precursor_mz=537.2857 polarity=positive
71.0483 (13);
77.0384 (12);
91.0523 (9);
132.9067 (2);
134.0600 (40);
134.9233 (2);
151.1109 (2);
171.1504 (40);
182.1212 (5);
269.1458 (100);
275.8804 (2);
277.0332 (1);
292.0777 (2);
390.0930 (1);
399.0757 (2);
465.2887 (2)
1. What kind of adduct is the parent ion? [2M+H]+
2. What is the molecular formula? C14H18F2N2O
3. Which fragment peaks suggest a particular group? 91.0523 = benzyl/tropylium; 77.0384 = phenyl
4. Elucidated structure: CC(NCc1cccc(C(N)=O)c1)C1CC(F)(F)C1
5. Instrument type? Bruker timsTOF Pro 2
6. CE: 40 eV
7. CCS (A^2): 226.1
